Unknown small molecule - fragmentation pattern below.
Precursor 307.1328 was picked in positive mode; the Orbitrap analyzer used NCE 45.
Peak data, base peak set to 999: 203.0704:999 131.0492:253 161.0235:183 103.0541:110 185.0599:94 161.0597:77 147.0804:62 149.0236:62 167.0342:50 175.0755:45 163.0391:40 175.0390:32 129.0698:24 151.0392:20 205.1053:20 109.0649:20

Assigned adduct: [M+H]+. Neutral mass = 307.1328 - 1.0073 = 306.1255 Da.
5 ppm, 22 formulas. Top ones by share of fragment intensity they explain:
C20H18O3 -0.2 ppm, 97%
C17H19FO4 -4.0 ppm, 99%
C8H21F2N4O4P -4.3 ppm, 85%
Result: C20H18O3 (-0.2 ppm, RDBE 12). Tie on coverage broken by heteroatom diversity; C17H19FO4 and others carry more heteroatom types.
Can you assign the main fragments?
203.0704 C12H11O3+, loss of C8H8
185.0599 C12H9O2+, loss of C8H10O
161.0235 C9H5O3+, loss of C11H14
131.0492 C9H7O+, loss of C11H12O2
103.0541 C8H7+, loss of C12H12O3
Structural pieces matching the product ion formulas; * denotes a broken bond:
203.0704 *C(=O)c1ccc2c(c1O)C=CC(C)(C)O2
185.0599 *C(=O)c1ccc2c(c1*)C=CC(C)(C)O2
131.0492 *C(=O)C=Cc1ccccc1
103.0541 *C=Cc1ccccc1
Chemical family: Phenylpropanoids and polyketides > Linear 1,3-diarylpropanoids > Chalcones and dihydrochalcones
Answer: lonchocarpin; C20H18O3; c1(C(=O)C=Cc2ccccc2)ccc2c(c1O)C=CC(C)(C)O2
